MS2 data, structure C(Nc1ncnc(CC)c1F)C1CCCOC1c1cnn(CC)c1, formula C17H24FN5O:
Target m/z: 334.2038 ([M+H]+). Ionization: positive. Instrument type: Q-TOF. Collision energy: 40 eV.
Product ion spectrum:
ABUNDANT (>30%)	154.0778
LESS ABUNDANT (5-30%)	109.0763 181.1337
LOW ABUNDANCE (<5%)	135.0919 139.0541 149.1074 163.1230
